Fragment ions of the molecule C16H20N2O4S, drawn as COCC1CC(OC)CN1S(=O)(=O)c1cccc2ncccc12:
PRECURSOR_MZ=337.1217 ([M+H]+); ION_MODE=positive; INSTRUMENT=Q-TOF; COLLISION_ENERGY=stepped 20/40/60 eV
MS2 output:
80.0499 26 C5H6N+
102.0469 39
103.0515 24
128.0511 42 C9H6N+
129.0582 569 C9H7N+
144.1025 69 C7H14NO2+
146.0607 38
194.0282 42 C9H8NO2S+
337.1238 999 C16H21N2O4S+
CCS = 174.3
